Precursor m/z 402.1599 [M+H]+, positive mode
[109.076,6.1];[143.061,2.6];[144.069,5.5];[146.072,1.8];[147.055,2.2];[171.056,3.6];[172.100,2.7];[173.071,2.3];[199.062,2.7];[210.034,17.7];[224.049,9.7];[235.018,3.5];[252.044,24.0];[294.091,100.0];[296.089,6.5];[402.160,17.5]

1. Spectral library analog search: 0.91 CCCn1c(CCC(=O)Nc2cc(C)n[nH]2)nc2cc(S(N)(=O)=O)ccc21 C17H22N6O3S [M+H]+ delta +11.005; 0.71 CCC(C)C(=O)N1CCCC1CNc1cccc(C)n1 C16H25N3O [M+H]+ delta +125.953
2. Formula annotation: C19H23N5O3S
3. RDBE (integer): 11
4. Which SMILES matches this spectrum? CCCn1c(CCC(=O)Nc2ccc(C)cn2)nc2cc(S(N)(=O)=O)ccc21
5. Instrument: Bruker timsTOF Pro 2
6. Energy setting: stepped 20/40/60 eV
7. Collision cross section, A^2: 201.1
